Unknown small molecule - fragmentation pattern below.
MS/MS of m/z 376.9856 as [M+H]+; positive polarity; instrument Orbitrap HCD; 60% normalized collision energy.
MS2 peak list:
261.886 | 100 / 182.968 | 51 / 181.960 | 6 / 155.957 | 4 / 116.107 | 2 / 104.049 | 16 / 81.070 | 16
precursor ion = C13H19Br2N2O+
formula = C13H18Br2N2O
rdbe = 5
groups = alcohol, secondary amine, aniline nitrogen, benzene ring, aryl bromide
smiles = Nc1c(Br)cc(Br)cc1CNC1CCC(O)CC1
